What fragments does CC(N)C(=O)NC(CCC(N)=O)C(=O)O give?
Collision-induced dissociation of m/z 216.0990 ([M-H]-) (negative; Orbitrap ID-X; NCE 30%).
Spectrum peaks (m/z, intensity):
154.0981 [100.0] 87.0559 [84.9] 127.0509 [40.0] 198.0874 [27.9] 145.0612 [12.4]
